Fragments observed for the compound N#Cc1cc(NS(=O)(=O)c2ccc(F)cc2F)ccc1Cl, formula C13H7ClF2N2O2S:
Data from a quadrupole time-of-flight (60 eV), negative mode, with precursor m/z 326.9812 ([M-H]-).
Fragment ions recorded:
strong (>30%): 207.037 187.030 151.007 148.991
medium (5-30%): 93.015 108.025 114.022 89.004
Collision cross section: 164.1
